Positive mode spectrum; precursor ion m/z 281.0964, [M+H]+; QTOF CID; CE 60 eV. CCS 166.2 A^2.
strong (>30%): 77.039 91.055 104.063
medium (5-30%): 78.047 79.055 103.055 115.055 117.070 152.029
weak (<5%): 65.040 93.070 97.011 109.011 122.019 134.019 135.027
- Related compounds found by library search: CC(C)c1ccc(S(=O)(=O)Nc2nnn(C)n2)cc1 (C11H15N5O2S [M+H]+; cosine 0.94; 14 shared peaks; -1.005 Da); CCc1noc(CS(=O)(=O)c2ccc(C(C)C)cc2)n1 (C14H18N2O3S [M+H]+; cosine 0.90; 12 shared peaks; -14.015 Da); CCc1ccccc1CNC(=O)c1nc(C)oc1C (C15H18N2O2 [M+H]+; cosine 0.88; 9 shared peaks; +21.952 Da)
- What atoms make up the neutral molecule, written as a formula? C13H16N2O3S
- Structurally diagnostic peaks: 91.055 = benzyl/tropylium, 77.039 = phenyl
- Functional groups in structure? sulfone; benzene ring
- Putative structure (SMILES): Cc1nonc1CS(=O)(=O)c1ccc(C(C)C)cc1
